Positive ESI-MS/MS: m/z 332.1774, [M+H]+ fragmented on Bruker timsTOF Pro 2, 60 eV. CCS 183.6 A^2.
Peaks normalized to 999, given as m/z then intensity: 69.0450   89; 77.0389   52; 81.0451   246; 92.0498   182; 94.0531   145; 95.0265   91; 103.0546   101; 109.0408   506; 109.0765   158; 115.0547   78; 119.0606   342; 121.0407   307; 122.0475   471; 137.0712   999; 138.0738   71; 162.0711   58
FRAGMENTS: 137.0712 C7H9N2O+, 122.0475 C6H6N2O+, 119.0606 C7H7N2+
FORMULA: C18H22FN3O2
RDBE: 9
SMILES: CC1CN(C(=O)c2cn[nH]c2C(C)C)CC(c2ccc(F)cc2)O1
